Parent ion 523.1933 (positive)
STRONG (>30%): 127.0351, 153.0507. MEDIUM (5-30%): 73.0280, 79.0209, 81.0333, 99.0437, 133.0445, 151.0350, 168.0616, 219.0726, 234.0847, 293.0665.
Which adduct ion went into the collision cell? [M+H]+
Formula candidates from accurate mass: C23H28F2N6O4S (-0.1 ppm), C21H22F4N10O2 (-0.6 ppm), C19H31ClF4N4O6 (-1.5 ppm), C17H34Cl2F2N8O2S (-2.0 ppm), C18H39N2O9PS2 (+4.9 ppm); 222 CHNOPSFCl formulas within 5 ppm
What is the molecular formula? C23H28F2N6O4S
Neutral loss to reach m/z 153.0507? C14H22N6O4S
Compound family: Triazolopyrimidines
Key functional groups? alcohol; thioether; benzene ring; pyrimidine; aryl fluoride
In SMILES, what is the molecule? CCCSc1nc(NC2CC2c2ccc(F)c(F)c2)c2nnn(C3CC(OCCO)C(O)C3O)c2n1
Compound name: Ticagrelor
Instrument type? Orbitrap ID-X
Which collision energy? 45% (normalized)
